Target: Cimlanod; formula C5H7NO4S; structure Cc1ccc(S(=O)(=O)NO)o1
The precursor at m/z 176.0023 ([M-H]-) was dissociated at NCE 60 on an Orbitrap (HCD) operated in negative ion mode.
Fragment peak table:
intense [above 30% of base peak]: 63.962 [O2S-]. moderate [5-30%]: 41.003 81.034 [C5H5O-].
